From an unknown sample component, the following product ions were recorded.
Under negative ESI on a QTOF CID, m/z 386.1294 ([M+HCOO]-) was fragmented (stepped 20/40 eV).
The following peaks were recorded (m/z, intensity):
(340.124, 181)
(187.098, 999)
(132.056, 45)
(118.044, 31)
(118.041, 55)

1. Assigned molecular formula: C17H19N5OS
2. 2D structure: Cc1ccsc1CNC(=O)N1CCN(c2cc(C#N)ccn2)CC1
